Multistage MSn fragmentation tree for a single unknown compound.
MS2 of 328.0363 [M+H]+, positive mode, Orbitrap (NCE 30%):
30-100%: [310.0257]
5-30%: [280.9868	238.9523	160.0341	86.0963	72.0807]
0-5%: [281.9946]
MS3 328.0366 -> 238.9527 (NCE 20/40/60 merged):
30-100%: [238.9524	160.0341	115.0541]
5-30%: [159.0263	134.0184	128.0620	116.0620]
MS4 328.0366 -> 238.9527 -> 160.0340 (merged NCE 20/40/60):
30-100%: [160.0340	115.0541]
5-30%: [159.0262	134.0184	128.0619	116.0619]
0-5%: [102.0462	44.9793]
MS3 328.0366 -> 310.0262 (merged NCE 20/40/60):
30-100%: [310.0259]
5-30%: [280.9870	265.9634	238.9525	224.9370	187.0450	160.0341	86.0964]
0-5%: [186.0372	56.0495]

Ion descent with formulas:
C14H19BrNOS+ -(C4H11NO)-> C10H8BrS+ -(Br)-> C10H8S+
C14H19BrNOS+ -(H2O)-> C14H17BrNS+
1. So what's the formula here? C14H18BrNOS
2. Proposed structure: CCN(CC)CC(O)c1cc2cc(Br)ccc2s1
